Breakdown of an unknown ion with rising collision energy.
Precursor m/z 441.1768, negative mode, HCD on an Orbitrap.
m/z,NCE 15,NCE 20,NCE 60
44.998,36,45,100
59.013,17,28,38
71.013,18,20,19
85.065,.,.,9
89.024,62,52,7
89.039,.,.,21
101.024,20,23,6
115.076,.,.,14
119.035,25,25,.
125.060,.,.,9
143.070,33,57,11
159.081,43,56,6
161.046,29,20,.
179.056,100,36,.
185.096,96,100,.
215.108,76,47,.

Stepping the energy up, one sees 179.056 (C6H11O6-) lose its lead to 44.998 (CHO2-).
Adduct: [M+HCOO]-. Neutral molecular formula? C20H28O8. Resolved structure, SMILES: CC=CC#CC#CC(O)C(C=CCCCO)OC1OC(CO)C(O)C(O)C1O. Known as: Lobetyolin. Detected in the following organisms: Platycodon grandiflorus, Codonopsis pilosula and 10 more.
